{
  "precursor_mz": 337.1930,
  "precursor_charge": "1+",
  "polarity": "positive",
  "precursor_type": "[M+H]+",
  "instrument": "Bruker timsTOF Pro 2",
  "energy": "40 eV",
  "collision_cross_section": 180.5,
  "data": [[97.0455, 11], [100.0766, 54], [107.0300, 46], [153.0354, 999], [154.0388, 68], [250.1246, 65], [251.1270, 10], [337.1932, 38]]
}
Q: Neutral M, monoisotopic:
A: 336.1849
Q: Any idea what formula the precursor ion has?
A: C18H26FN2O3+
Q: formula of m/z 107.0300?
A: C7H4F+
Q: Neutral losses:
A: C4H9NO (morpholine) to 250.1246
Q: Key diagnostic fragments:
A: 100.0766 = methylene-morpholinium
Q: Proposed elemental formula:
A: C18H25FN2O3
Q: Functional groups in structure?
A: amide, alcohol, tertiary amine, benzene ring, piperidine, morpholine, aryl fluoride
Q: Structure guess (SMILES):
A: O=C(c1ccc(CO)c(F)c1)N1CCCC(CN2CCOCC2)C1
